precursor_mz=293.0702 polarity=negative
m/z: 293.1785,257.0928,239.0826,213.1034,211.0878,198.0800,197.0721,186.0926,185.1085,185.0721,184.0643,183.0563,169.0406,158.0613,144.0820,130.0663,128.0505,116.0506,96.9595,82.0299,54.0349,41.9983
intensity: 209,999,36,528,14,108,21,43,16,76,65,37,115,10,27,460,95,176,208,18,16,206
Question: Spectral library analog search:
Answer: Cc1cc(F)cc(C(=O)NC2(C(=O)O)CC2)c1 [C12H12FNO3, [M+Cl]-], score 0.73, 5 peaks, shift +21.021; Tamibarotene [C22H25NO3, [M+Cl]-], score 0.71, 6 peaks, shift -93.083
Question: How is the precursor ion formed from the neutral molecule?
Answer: [M+Cl]-
Question: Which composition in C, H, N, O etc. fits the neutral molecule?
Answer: C14H14N2O3
Question: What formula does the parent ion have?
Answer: C14H14ClN2O3-
Question: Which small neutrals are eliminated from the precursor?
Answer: ClH (hydrogen chloride) to 257.0928
Question: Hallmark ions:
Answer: 41.9983 = cyanate
Question: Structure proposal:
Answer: Cn1cc(C(=O)NC2(C(=O)O)CC2)c2ccccc21
Question: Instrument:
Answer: Orbitrap ID-X, MSn scans merged into one pseudo-MS2
Question: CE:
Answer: stepped or merged NCE 15/20/40/60
